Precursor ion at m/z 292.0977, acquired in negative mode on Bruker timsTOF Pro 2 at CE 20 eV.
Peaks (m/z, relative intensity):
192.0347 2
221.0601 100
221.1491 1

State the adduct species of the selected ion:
[M-H]-
What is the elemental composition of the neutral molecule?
C13H16ClN5O
Fragment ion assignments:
221.0601 C10H10ClN4-
For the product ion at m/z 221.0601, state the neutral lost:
C3H5NO
What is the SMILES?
C(C)NC(=O)NCCc1nc(-c2ccc(Cl)cc2)n[nH]1
